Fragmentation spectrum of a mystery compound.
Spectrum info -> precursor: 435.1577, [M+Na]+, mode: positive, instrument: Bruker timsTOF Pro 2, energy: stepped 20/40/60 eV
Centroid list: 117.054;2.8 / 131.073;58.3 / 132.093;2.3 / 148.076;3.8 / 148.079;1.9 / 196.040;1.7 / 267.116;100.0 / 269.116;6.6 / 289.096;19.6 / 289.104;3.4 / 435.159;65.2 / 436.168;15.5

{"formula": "C20H24N6O2S", "smiles": "n1(-c2ccccc2)nnnc1CN1CCc2cc(S(=O)(=O)N(CC)CC)ccc21"}
